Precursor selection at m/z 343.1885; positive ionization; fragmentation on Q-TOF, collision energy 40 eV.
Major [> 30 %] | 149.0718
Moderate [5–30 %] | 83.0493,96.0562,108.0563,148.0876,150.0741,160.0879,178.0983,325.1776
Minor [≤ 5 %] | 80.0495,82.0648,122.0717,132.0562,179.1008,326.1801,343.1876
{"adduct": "[M+H]+", "formula": "C17H22N6O2", "rdbe": "10", "groups": "amide, aniline nitrogen, pyrazole, pyrimidine", "smiles": "n1(C)nc(C(=O)NC2CCOCC2Nc2ccncn2)cc1C1CC1", "name": "5-cyclopropyl-1-methyl-N-[(3S,4S)-3-[(pyrimidin-4-yl)amino]oxan-4-yl]-1H-pyrazole-3-carboxamide"}
